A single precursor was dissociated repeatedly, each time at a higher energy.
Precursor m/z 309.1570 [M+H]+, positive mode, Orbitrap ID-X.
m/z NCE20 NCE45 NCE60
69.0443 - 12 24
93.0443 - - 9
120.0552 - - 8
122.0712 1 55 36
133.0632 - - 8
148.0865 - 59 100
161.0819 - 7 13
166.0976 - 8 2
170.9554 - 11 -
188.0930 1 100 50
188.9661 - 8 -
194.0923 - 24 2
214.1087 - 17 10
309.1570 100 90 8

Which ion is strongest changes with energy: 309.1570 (C15H17N8+) at the low end, 148.0865 (C8H10N3+) at the high end.
{"fragments": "214.1087 C11H12N5+, 188.0930 C9H10N5+, 161.0819 C8H9N4+, 148.0865 C8H10N3+, 122.0712 C6H8N3+, 69.0443 C3H5N2+", "formula": "C15H16N8", "smiles": "c1cnc(N2CCN(c3cc(-n4ccnc4)ncn3)CC2)nc1"}
